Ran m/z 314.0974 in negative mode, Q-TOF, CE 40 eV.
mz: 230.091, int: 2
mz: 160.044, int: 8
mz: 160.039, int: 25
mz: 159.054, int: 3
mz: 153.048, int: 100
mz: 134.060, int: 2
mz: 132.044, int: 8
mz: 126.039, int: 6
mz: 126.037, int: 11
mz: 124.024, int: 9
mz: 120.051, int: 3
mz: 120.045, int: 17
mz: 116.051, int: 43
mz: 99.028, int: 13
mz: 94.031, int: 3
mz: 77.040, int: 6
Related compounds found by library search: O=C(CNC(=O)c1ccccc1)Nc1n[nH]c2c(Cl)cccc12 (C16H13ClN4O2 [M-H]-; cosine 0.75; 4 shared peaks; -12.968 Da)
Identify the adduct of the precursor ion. [M-H]-
Which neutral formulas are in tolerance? C24H13N (-0.4 ppm), C16H17N3O2S (+1.7 ppm), C11H12F3N7O (-2.7 ppm), C14H22NO3PS (-3.6 ppm); 48 CHNOPSFCl formulas within 10 ppm
Formula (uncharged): C16H17N3O2S
Main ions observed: 160.039 C9H6NO2-, 153.048 C7H9N2S-, 132.044 C8H6NO-, 126.039 C6H8NS-, 124.024 C6H6NS-, 120.045 C7H6NO-, 116.051 C8H6N-, 77.040 C6H5-
Output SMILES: O=C(CNC(=O)c1ccccc1)NCc1csc(C2CC2)n1
